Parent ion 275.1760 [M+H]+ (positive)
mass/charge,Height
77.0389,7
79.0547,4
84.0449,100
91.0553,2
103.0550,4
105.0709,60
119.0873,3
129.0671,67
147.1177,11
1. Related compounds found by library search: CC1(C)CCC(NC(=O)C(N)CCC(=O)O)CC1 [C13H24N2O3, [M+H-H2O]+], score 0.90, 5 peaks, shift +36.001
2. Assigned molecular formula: C16H22N2O2
3. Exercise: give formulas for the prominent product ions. 147.1177 C11H15+; 129.0671 C5H9N2O2+; 105.0709 C8H9+; 84.0449 C4H6NO+; 77.0389 C6H5+
4. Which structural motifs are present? amide, lactam, benzene ring
5. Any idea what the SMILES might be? Cc1ccccc1CC(C)(C)NC(=O)C1CCC(=O)N1
6. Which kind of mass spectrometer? Bruker timsTOF Pro 2
7. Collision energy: 20/40/60 eV combined
8. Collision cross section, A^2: 161.7
